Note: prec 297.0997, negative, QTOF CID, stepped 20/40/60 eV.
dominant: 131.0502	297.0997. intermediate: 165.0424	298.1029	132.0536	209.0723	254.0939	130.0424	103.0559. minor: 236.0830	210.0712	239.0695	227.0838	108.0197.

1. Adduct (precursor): [M-H]-
2. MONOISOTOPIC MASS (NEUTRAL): 298.1066
3. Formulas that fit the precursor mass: C15H14N4O3 (+1.3 ppm), C11H18F3N2O2P (+3.9 ppm), C9H19ClN4O5 (+8.7 ppm); 36 CHNOPSFCl formulas within 10 ppm
4. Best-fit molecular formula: C15H14N4O3
5. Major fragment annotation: 254.0939 C14H12N3O2-, 209.0723 C13H9N2O-, 165.0424 C6H5N4O2-, 131.0502 C9H7O-, 130.0424 C7H4N3-, 103.0559 C8H7-
6. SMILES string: NC(=O)Cn1cc(NC(=O)C2=Cc3ccccc3OC2)cn1
7. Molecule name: N-[1-(carbamoylmethyl)-1H-pyrazol-4-yl]-2H-chromene-3-carboxamide
